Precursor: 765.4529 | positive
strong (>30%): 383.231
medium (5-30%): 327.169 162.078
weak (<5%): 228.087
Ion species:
[2M+H]+
Molecular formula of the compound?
C19H26N8O
Give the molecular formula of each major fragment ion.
383.231 C19H27N8O+, 327.169 C15H19N8O+, 162.078 C7H8N5+
Structure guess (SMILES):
Cc1nnc2ccc(NCC3CC(=O)N(C(C)(C)C)C3c3cnn(C)c3)nn12
Instrument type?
Bruker timsTOF Pro 2
Which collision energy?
60 eV
Collision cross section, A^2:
282.1
